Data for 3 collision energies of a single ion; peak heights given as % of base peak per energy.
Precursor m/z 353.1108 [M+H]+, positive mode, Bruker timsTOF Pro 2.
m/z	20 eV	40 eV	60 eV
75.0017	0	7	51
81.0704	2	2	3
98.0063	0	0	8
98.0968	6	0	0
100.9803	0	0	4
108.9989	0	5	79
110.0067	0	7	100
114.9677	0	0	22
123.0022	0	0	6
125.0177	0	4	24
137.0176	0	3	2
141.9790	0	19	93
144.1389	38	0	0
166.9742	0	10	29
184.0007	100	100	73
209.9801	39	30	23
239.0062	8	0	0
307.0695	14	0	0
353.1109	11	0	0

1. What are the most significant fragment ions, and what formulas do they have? 307.0695 C13H15N4OS2+; 209.9801 C7H4N3OS2+; 184.0007 C6H6N3S2+; 166.9742 C6H3N2S2+; 144.1389 C8H18NO+
2. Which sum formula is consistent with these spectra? C15H20N4O2S2
3. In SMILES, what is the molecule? CCOC1CC(CCNC(=O)Nc2nnc(-c3ccsc3)s2)C1
4. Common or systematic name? 3-[2-(3-ethoxycyclobutyl)ethyl]-1-[5-(thiophen-3-yl)-1,3,4-thiadiazol-2-yl]urea
